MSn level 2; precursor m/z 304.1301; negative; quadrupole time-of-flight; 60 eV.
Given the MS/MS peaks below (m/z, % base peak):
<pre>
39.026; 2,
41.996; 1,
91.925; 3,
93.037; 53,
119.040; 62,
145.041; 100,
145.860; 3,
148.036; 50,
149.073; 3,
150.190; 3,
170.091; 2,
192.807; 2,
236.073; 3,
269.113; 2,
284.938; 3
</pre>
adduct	[M-H]-
neutral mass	305.1376
candidate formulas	C15H19N3O4 (-0.6 ppm), C11H23F3NO3P (+2.0 ppm), C10H22F3N3O2S (-3.6 ppm), C8H16F5N7 (-4.5 ppm), C14H24ClNO4 (-6.6 ppm); 27 CHNOPSFCl formulas within 10 ppm
formula	C15H19N3O4
fragments	145.041 C8H5N2O-; 119.040 C7H5NO-
smiles	CC(C)(C)NC(=O)CNC(=O)c1ccc2c(c1)NC(=O)CO2
